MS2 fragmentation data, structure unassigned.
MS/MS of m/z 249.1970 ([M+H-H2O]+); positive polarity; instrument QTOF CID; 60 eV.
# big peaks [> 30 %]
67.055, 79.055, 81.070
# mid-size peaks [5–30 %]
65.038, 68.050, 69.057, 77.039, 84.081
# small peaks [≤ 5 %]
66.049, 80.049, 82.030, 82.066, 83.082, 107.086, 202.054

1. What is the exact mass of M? 266.1994
2. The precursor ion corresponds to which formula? C15H25N2O+
3. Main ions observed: 84.081 C5H10N+; 81.070 C6H9+; 79.055 C6H7+; 77.039 C6H5+; 69.057 C4H7N+; 68.050 C4H6N+; 67.055 C5H7+; 65.038 C5H5+
4. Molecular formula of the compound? C15H26N2O2
5. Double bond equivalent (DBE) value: 4
6. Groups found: alcohol, urea
7. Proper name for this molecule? 3-(2-cyclohexylcyclopropyl)-1-(2-cyclopropyl-2-hydroxyethyl)urea
8. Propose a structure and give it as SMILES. C1CC1C(O)CNC(=O)NC1CC1C1CCCCC1
